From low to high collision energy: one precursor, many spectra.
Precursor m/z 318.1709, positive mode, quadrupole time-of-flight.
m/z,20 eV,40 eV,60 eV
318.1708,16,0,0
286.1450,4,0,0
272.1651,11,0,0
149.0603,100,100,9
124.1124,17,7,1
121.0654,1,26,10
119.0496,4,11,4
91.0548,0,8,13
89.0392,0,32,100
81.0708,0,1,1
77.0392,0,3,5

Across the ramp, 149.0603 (C9H9O2+) is the base peak at the low end and 89.0392 (C7H5+) at the high end.
{"adduct": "[M+H]+", "formula": "C18H23NO4", "smiles": "COCc1cccc(C(=O)N2C(C(=O)O)CC3CCCCC32)c1", "name": "1-[3-(methoxymethyl)benzoyl]-octahydro-1H-indole-2-carboxylic acid"}
